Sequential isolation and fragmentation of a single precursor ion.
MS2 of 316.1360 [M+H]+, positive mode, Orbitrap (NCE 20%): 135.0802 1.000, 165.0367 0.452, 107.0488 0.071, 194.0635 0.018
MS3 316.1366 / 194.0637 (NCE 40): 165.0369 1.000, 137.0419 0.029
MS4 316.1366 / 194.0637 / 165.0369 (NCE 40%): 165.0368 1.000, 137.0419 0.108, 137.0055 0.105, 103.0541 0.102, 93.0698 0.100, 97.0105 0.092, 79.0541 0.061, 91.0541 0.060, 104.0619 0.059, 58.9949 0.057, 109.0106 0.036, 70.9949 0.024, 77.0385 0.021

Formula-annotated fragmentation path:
C18H22NO2S+, minus C8H10O gives C10H12NOS+, minus CH3N gives C9H9OS+
Assigned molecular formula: C18H21NO2S
Predicted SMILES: CCOc1ccc(CNC(=O)c2cc3c(s2)CCCC3)cc1
